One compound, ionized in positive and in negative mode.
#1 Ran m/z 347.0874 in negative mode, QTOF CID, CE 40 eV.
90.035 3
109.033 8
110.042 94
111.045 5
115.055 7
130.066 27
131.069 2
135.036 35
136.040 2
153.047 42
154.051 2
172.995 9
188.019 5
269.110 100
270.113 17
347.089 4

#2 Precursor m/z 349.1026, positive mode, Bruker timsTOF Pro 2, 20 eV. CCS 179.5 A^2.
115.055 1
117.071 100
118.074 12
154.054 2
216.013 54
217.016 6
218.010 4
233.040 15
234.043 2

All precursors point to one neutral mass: 348.0947 from 347.0874 as [M-H]-; 348.0953 from 349.1026 as [M+H]+.
{"formula": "C17H17FN2O3S", "fragments": "from the [M+H]+ precursor, 216.013 C8H7FNO3S+", "smiles": "c12ccccc1CCC2NC(=O)c1cc(F)ccc1NS(C)(=O)=O", "name": "N-[(1R)-2,3-dihydro-1H-inden-1-yl]-5-fluoro-2-methanesulfonamidobenzamide"}
